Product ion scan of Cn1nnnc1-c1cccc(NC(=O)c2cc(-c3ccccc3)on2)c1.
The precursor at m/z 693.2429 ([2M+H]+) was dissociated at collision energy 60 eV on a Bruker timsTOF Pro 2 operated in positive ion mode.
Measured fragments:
(105.0322 0.03) (159.0561 0.19) (172.0410 0.35) (174.0674 0.07) (202.0716 0.04) (222.0320 0.18) (255.1123 0.10) (304.1090 1.00)
